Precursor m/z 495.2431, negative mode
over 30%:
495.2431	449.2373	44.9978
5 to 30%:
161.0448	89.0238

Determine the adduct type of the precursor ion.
[M+HCOO]-
Molecular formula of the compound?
C21H38O10
What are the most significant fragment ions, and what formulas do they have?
449.2373 C21H37O10-, 161.0448 C6H9O5-, 89.0238 C3H5O3-, 44.9978 CHO2-
Which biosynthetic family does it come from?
Terpenoids; Sesquiterpenoids
Q: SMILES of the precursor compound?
CC(C)(OC1OC(CO)C(O)C(O)C1O)C1CCC(O)(CO)C2CC(O)C(C)(O)C2C1
Name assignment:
Atractyloside B
MS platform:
Orbitrap ID-X
Collision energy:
NCE 20%
